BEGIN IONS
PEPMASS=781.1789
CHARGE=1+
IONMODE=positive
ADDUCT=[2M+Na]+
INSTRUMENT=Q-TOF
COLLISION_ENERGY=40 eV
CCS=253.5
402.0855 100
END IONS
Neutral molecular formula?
C18H13F4N3O2
Annotated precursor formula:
C36H26F8N6NaO4+
